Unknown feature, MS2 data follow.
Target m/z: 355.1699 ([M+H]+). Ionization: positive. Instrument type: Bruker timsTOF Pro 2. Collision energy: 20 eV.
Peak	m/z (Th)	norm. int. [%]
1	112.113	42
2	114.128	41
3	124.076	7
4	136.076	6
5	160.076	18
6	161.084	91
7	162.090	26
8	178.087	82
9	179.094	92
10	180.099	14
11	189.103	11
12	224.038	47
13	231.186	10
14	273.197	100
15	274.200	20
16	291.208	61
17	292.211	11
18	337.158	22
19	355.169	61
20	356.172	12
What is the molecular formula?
C17H26N2O4S
What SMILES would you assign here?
CCC1CCN(S(=O)(=O)N(C)c2cccc(CCC(=O)O)c2)CC1
